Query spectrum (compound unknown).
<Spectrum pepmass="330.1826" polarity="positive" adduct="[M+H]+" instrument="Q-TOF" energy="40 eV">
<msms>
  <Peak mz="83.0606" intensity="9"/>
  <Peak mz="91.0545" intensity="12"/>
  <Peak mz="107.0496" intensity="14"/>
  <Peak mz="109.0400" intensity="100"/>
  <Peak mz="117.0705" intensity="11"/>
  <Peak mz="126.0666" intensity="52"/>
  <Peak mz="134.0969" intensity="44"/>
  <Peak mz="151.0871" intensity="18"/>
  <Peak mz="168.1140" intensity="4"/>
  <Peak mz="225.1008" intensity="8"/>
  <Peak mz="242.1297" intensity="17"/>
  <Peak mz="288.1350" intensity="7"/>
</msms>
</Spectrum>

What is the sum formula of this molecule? C18H23N3O3. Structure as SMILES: CCC(NC(=O)c1cnn(C(C)C)c1C)(C(=O)O)c1ccccc1.
